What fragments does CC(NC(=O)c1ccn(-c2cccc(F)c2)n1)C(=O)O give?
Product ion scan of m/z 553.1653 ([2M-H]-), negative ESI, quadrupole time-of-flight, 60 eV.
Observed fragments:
HIGH: 161.0517 [C9H6FN2-]. MID: 110.0407 134.0403 276.0795 [C13H11FN3O3-]. LOW: 136.0550.
